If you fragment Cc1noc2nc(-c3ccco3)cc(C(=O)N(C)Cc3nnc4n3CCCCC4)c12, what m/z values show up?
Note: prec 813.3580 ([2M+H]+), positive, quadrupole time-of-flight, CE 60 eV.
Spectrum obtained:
150.104   326 = C8H12N3+
227.046   108 = C12H7N2O3+
258.087   35 = C13H12N3O3+
364.141   201 = C19H18N5O3+
407.184   1000 = C21H23N6O3+
